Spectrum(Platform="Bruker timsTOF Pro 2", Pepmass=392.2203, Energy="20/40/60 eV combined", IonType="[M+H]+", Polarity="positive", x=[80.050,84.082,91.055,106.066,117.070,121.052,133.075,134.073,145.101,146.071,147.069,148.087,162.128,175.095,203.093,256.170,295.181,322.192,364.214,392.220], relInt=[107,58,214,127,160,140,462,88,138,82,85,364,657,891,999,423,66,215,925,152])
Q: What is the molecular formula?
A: C21H25N7O
Q: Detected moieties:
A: amide, aniline nitrogen, benzene ring, piperidine
Q: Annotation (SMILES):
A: O=C(C1CCN(c2cncc3nnnn23)CC1)N1CCC(c2ccccc2)CC1
Q: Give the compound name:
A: 4-(4-phenylpiperidine-1-carbonyl)-1-{[1,2,3,4]tetrazolo[1,5-a]pyrazin-5-yl}piperidine
